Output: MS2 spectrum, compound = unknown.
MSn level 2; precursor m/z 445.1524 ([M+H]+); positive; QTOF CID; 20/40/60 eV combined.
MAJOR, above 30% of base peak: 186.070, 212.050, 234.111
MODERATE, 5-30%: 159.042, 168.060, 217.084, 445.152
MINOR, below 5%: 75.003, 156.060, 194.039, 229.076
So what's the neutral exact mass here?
444.1443
Precursor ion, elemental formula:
C19H24F3N4O3S+
Propose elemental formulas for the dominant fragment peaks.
234.111 C11H15F3NO+; 217.084 C11H12F3O+; 159.042 C8H6F3+
Fragment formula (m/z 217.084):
C11H12F3O+
Mass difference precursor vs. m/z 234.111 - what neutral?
C8H9N3O2S
Based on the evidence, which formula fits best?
C19H23F3N4O3S
Determine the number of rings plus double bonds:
9
Which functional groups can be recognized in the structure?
methoxy, urea, benzene ring, trifluoromethyl
Structure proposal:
COCCC(NC(=O)Nc1nnc(C2CCOCC2)s1)c1cccc(C(F)(F)F)c1
